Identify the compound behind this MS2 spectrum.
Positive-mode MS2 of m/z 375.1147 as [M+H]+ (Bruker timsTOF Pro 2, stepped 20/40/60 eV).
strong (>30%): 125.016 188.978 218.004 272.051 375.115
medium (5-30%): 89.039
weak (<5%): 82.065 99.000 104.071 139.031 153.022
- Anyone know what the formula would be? C16H23ClN2O4S
- Canonical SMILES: CCN(CC(=O)O)C1CCN(S(=O)(=O)c2cccc(Cl)c2C)CC1
